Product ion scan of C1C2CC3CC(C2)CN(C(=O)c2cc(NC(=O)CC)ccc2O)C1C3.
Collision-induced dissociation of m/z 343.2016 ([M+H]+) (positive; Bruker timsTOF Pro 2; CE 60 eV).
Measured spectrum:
m/z | I(rel) | Ion
:--- | :--- | :---
192.0666 | 1.00 | C10H10NO3+
108.0450 | 0.65 | C6H6NO+
136.0401 | 0.46 | C7H6NO2+
93.0703 | 0.43 | C7H9+
91.0549 | 0.33 | 
79.0548 | 0.32 | C6H7+
77.0393 | 0.31 | C6H5+
80.0498 | 0.25 | C5H6N+
107.0859 | 0.25 | C8H11+
135.1175 | 0.18 | C10H15+
164.0719 | 0.17 | C9H10NO2+
152.1440 | 0.15 | C10H18N+
81.0704 | 0.14 | C6H9+
136.0764 | 0.08 | C8H10NO+
110.0606 | 0.07 | C6H8NO+
CCS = 185.7
